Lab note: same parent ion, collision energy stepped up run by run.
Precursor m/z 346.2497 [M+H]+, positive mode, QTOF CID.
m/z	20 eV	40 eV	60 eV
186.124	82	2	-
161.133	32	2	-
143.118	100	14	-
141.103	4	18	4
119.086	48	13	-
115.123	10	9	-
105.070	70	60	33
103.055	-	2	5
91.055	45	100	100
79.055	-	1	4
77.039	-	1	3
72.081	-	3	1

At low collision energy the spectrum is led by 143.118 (C7H15N2O+); at high energy, 91.055 (C7H7+) takes over.
FRAGMENTS	186.124 C8H16N3O2+, 161.133 C12H17+, 143.118 C7H15N2O+, 141.103 C7H13N2O+, 91.055 C7H7+
FORMULA	C20H31N3O2
SMILES	CCC(CC)C(NC(=O)N1CCCN(CC)C(=O)C1)c1ccccc1
